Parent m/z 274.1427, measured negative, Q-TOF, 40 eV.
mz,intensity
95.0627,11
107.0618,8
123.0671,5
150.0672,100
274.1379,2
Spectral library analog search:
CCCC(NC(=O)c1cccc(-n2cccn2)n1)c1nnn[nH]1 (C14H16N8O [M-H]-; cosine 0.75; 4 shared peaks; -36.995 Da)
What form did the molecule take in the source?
[M-H]-
Candidate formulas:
C12H17N7O (+1.9 ppm), C9H18FN7O2 (-2.3 ppm), C11H22ClN5O (-4.8 ppm), C14H23F2NS (-7.1 ppm), C14H26ClNS (+9.2 ppm); 13 CHNOPSFCl formulas within 10 ppm
Anyone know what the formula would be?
C12H17N7O
Formula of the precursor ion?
C12H16N7O-
Interpreted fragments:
150.0672 C7H8N3O-; 123.0671 C5H7N4-; 107.0618 C6H7N2-; 95.0627 C5H7N2-
Please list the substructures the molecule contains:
amide, imidazole
Structural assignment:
CCCC(NC(=O)c1cn2c(n1)CCC2)c1nnn[nH]1
Record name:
N-[1-(1H-1,2,3,4-tetrazol-5-yl)butyl]-5H,6H,7H-pyrrolo[1,2-a]imidazole-2-carboxamide
